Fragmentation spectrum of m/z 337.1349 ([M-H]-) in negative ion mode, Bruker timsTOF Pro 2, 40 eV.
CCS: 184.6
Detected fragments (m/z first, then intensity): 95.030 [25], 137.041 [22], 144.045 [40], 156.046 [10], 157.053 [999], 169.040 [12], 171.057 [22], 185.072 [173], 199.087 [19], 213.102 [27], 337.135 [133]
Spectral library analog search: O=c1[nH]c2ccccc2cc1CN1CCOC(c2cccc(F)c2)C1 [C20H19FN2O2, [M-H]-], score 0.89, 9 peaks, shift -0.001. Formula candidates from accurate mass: C15H20ClFN6 (-0.1 ppm), C20H19FN2O2 (-2.6 ppm), C14H25Cl2FN4 (-5.5 ppm), C12H26N4O3S2 (-7.3 ppm); 52 CHNOPSFCl formulas within 10 ppm. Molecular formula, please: C20H19FN2O2. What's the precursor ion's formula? C20H18FN2O2-. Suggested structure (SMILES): O=c1[nH]c2ccccc2cc1CN1CCOC(c2ccccc2F)C1.
